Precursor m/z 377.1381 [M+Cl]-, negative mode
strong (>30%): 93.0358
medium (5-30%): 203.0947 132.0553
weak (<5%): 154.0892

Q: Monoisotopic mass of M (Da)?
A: 342.1692
Q: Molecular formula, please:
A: C18H22N4O3
Q: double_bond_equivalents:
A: 10
Q: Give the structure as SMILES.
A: O=C(NCc1nc(COc2ccccc2)n[nH]1)C1CC12CCOCC2
Q: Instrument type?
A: Bruker timsTOF Pro 2
Q: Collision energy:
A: 60 eV
Q: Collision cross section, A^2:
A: 196.1
